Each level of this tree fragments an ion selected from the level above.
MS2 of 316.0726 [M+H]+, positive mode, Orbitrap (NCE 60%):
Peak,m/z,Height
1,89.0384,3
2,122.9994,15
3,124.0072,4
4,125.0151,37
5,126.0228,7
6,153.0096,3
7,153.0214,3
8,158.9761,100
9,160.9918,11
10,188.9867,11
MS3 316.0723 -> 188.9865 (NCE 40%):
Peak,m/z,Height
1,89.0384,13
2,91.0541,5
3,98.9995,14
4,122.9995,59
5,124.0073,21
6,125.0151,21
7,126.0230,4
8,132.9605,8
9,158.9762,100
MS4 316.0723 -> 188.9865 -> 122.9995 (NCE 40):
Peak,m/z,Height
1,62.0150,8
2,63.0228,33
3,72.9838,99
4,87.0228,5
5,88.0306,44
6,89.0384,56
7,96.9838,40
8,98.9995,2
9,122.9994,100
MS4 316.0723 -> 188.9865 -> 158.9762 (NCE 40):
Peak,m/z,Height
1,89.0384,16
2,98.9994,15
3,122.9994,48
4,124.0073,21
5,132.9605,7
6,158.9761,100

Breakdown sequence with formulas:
C12H16Cl2N5O+ -(C4H9N5)-> C8H7Cl2O+ -(CH3ClO)-> C7H4Cl+
C12H16Cl2N5O+ -(C4H9N5)-> C8H7Cl2O+ -(CH2O)-> C7H5Cl2+
Proposed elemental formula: C12H15Cl2N5O. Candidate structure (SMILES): CCCn1nnc(NCc2cc(Cl)cc(Cl)c2OC)n1.
